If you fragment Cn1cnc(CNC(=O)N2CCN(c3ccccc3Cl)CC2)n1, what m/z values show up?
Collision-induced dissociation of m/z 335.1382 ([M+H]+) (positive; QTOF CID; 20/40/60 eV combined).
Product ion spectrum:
Dominant (>30%)	197.0850 / 96.0564 / 154.0425 / 139.0620
Intermediate (5-30%)	223.0639 / 118.0657 / 119.0734
Minor (<5%)	138.0112 / 181.0534 / 195.0686 / 194.0613 / 335.1390 / 69.0458 / 140.0271 / 117.0582
